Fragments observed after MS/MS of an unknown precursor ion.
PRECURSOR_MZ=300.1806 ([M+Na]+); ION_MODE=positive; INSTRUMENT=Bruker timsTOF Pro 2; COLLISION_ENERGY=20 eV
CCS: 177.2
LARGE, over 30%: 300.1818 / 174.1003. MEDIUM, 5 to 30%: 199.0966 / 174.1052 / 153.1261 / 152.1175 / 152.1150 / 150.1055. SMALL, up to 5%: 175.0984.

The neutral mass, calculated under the [M+Na]+ assumption, is 300.1806 - 22.9892 = 277.1914 Da.
Of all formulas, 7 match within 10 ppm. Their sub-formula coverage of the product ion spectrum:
C12H28N3O2P -1.9 ppm, 55%
C13H28ClN3O -2.6 ppm, 55%
C14H23N5O +4.0 ppm, 100%
Best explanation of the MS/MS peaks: C14H23N5O (+4.0 ppm, RDBE 6).
Observed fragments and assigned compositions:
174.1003 C8H13N3Na+, loss of C6H10N2O
152.1175 C8H14N3+, loss of C6H9N2NaO
Matched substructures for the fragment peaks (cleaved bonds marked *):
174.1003 *CNC(C)Cn1cc(C)cn1
152.1175 *CNC(C)Cn1cc(C)cn1
The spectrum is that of [(5-butyl-1,2,4-oxadiazol-3-yl)methyl][1-(4-methyl-1H-pyrazol-1-yl)propan-2-yl]amine, C14H23N5O, SMILES CCCCc1nc(CNC(C)Cn2cc(C)cn2)no1.
